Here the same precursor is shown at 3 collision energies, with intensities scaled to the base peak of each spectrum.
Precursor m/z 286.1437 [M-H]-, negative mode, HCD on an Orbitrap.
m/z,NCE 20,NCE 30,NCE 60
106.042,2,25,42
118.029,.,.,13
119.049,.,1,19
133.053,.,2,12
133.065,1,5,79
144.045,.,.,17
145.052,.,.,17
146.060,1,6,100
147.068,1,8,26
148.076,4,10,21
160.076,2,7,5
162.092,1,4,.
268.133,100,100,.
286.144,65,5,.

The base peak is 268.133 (C17H18NO2-) when the collision energy is low and 146.060 (C9H8NO-) when it is high.
{"fragments": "268.133 C17H18NO2-, 148.076 C9H10NO-, 147.068 C9H9NO-, 146.060 C9H8NO-, 145.052 C9H7NO-, 144.045 C9H6NO-, 133.065 C9H9O-, 133.053 C8H7NO-", "formula": "C17H21NO3", "class": "Benzene and substituted derivatives / Phenethylamines", "smiles": "CC(NCCc1ccc(O)cc1)C(O)c1ccc(O)cc1", "name": "ritodrine"}
